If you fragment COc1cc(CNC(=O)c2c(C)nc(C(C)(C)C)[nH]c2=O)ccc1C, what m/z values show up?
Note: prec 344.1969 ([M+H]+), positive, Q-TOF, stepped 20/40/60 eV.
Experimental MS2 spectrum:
# >30%
135.081 [C9H11O+]
# 5-30%
77.039 [C6H5+],91.055 [C7H7+],103.055 [C8H7+],105.071 [C8H9+],120.058 [C6H6N3+],210.124 [C10H16N3O2+]
# <5%
79.055 [C6H7+],92.062 [C7H8+],193.098 [C10H13N2O2+],344.198 [C19H26N3O3+]
Collision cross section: 195.0
